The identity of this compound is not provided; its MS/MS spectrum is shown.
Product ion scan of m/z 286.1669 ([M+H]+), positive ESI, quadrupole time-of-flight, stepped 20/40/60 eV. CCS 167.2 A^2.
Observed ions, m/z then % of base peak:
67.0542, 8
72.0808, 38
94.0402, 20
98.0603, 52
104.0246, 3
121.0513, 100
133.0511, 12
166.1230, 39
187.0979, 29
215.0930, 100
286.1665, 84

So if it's [M+H]+, the molecule itself is 286.1669 - 1.0073 = 285.1596 Da.
Of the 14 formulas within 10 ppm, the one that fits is C15H19N5O (+2.3 ppm, RDBE 9).
Explained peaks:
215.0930 C11H11N4O+, loss of pyrrolidine (C4H9N)
166.1230 C10H16NO+, loss of C5H4N4
121.0513 C5H5N4+, loss of C10H15NO
98.0603 C5H8NO+, loss of C10H12N4
72.0808 C4H10N+, loss of C11H10N4O
Portions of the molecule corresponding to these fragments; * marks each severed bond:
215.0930 *C(=O)C1CCC(Nc2nccc(C#N)n2)C1
166.1230 *C1CCC(C(=O)N2CCCC2)C1
121.0513 *Nc1nccc(C#N)n1
98.0603 *C(=O)N1CCCC1
Record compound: 2-{[(1S,3R)-3-(pyrrolidine-1-carbonyl)cyclopentyl]amino}pyrimidine-4-carbonitrile [C15H19N5O] N#Cc1ccnc(NC2CCC(C(=O)N3CCCC3)C2)n1
Spatial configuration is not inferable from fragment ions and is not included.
